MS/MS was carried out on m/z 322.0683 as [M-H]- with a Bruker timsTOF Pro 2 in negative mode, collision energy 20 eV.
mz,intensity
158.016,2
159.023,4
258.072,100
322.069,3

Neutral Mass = 323.0751
Formula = C11H15F2N3O4S
Smiles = Cc1n[nH]c(C)c1S(=O)(=O)N1CCC(C(=O)O)C(F)(F)C1
